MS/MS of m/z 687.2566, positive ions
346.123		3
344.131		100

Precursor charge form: [2M+H]+. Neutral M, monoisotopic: 343.1242. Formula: C19H21NO3S. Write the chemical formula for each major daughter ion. 344.131 C19H22NO3S+. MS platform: Bruker timsTOF Pro 2. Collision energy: 20 eV. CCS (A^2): 248.8.
